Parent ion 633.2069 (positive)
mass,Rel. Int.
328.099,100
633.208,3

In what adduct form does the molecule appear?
[2M+Na]+
Monoisotopic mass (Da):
305.1086
Molecular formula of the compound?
C16H19NO3S
What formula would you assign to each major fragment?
328.099 C16H19NNaO3S+
Which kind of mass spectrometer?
Bruker timsTOF Pro 2
Energy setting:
20/40/60 eV combined
Collision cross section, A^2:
288.2
